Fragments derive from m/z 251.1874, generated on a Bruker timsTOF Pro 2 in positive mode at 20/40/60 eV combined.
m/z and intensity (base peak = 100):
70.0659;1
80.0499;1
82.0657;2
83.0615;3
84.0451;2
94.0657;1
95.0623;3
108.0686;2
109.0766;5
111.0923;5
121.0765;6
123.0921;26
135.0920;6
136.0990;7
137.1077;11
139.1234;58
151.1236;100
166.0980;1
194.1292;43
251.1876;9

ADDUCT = [M+H]+
FRAGMENTS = 194.1292 C10H16N3O+; 151.1236 C9H15N2+; 139.1234 C8H15N2+
FORMULA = C13H22N4O
RDBE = 5
SMILES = CCc1nn(C)c(CC)c1CNC(=O)N1CCC1
